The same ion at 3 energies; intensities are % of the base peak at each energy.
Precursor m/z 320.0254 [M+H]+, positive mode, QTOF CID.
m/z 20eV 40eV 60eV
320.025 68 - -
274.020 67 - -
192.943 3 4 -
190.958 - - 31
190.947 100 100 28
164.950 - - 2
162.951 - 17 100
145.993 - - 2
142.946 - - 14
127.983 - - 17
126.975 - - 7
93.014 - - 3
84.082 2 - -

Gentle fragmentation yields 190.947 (C7H2Cl2FO+) as the main ion, while stronger fragmentation makes 162.951 (C6H2Cl2F+) the main ion.
1. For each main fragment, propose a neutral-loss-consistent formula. 274.020 C12H11Cl2FNO+; 190.947 C7H2Cl2FO+; 162.951 C6H2Cl2F+; 127.983 C6H2ClF+
2. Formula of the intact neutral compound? C13H12Cl2FNO3
3. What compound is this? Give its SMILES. CC1(C(=O)O)CCN(C(=O)c2cc(F)c(Cl)cc2Cl)C1
